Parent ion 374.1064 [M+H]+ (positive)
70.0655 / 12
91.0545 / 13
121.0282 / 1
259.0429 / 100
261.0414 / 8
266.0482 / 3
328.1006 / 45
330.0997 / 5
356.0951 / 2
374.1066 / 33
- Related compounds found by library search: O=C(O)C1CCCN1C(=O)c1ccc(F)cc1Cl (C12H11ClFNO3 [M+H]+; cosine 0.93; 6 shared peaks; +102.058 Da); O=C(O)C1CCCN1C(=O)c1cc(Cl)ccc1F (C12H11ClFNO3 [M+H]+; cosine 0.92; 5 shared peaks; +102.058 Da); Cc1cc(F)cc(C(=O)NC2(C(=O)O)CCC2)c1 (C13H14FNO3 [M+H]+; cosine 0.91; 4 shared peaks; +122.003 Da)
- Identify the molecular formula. C19H19NO5S
- Which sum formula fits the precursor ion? C19H20NO5S+
- Which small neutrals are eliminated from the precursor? CH2O2 (formic acid (or H2O + CO)) to 328.1006
- Structure, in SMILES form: O=C(O)C1CCCN1C(=O)c1ccc(S(=O)(=O)Cc2ccccc2)cc1
- Instrument: Bruker timsTOF Pro 2
- Energy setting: 20 eV
- CCS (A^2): 189.6
